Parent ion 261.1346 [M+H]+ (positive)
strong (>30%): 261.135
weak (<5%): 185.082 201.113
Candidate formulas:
C13H16N4O2 (0.0 ppm), C10H20ClF3N2 (+2.4 ppm), C8H19F3N4S (-3.6 ppm); 7 CHNOPSFCl formulas within 5 ppm
Suggest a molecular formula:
C13H16N4O2
Report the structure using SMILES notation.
COC(C)C(=O)NCc1ccnc(-n2ccnc2)c1
Which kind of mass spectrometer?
Orbitrap ID-X
Energy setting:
NCE 20%
